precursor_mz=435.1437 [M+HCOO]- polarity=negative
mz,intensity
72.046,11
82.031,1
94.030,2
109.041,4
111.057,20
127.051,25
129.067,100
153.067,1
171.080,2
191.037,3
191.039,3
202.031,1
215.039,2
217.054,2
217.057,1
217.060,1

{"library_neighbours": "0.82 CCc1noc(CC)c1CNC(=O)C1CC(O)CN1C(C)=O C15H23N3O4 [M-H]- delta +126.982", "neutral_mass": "390.1459", "formula": "C19H23ClN4O3", "fragments": "129.067 C5H9N2O2-, 127.051 C5H7N2O2-, 111.057 C5H7N2O-", "smiles": "CC(=O)N1CC(O)CC1C(=O)NC(C)c1cnn(-c2ccc(Cl)cc2)c1C", "name": "(2S,4R)-1-acetyl-N-{1-[1-(4-chlorophenyl)-5-methyl-1H-pyrazol-4-yl]ethyl}-4-hydroxypyrrolidine-2-carboxamide", "instrument": "Bruker timsTOF Pro 2", "collision_energy": "60 eV", "ccs": "205.6"}
